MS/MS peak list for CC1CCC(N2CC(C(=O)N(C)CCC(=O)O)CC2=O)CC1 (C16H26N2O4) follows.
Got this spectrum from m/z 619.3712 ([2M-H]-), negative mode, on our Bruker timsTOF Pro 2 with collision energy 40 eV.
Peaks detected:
[102.056:6],
[112.040:10],
[237.161:39],
[309.182:100]
